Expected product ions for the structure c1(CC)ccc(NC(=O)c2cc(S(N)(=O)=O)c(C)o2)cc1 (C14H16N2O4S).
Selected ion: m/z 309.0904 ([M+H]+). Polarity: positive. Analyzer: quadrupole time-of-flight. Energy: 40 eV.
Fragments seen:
over 30%: 188.002 [C6H6NO4S+] / 170.975 [C6H3O4S+] / 123.008 | 5 to 30%: 190.000 / 154.989 / 144.996 [C5H5O3S+] / 120.082 [C8H10N+] / 105.070 [C8H9+] / 97.029 / 96.081 / 79.018 [C5H3O+] / 77.039 [C6H5+]
